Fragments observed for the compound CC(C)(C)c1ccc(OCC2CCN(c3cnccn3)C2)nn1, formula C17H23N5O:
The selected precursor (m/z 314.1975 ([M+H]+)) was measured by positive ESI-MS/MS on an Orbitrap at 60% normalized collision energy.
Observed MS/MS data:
55.0539[173] = C4H7+; 97.0392[61] = C4H5N2O+; 108.0552[1000] = C5H6N3+; 134.0709[322] = C7H8N3+; 162.1022[291] = C9H12N3+
